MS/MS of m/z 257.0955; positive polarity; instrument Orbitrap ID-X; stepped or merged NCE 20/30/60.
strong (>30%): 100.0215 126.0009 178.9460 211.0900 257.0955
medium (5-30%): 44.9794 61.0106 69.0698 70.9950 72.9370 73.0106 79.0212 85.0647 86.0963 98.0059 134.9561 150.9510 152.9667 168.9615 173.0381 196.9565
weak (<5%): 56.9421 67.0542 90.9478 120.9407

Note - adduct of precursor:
[M+H]+
Monoisotopic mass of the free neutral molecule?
256.0882
Looking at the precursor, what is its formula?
C11H17N2O3S+
Fragment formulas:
211.0900 C10H15N2OS+; 126.0009 C5H4NOS+; 100.0215 C4H6NS+
Peak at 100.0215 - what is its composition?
C4H6NS+
Parent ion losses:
CH2O2 (formic acid (or H2O + CO)) to 211.0900
Predicted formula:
C11H16N2O3S
What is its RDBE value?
5
Groups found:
carboxylic acid; amide; thiazole
Give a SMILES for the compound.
Cc1ncsc1C(=O)NC(C(=O)O)C(C)(C)C
